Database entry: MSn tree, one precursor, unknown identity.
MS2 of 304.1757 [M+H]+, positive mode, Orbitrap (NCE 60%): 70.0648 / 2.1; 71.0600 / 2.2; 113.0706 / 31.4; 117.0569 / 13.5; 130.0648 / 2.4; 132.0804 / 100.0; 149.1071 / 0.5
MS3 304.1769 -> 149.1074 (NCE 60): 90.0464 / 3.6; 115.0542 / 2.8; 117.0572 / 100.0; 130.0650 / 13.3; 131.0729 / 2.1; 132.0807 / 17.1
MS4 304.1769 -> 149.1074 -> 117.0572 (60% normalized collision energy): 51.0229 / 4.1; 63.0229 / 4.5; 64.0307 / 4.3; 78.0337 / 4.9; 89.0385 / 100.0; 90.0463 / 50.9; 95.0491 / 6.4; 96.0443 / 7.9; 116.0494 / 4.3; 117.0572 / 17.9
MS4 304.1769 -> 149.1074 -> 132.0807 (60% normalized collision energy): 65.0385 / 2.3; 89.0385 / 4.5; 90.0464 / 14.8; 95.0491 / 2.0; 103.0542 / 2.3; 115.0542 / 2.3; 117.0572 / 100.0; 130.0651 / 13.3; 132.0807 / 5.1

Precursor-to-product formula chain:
C15H22N5O2+ -(C6H9N3O2)-> C9H13N2+ -(CH6N)-> C8H7N+
C15H22N5O2+ -(C6H9N3O2)-> C9H13N2+ -(H3N)-> C9H10N+
1. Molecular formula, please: C15H21N5O2
2. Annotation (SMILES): O=C(NCCN1CCNC1=O)NC1CCCc2cccnc21
